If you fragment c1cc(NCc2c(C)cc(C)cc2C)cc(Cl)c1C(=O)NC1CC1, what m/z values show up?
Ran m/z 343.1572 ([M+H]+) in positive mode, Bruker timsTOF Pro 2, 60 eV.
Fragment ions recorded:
77.0389 [4] C6H5+; 79.0546 [4]; 91.0549 [13] C7H7+; 93.0706 [4]; 103.0549 [3] C8H7+; 105.0707 [28] C8H9+; 115.0550 [6] C9H7+; 117.0707 [9] C9H9+; 118.0784 [9] C9H10+; 131.0866 [5] C10H11+; 133.1021 [100] C10H13+
CCS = 192.1
